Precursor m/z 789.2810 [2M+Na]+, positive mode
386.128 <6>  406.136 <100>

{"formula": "C18H20F3N3O3", "instrument": "Bruker timsTOF Pro 2", "collision_energy": "20/40/60 eV combined", "ccs": "261.1"}
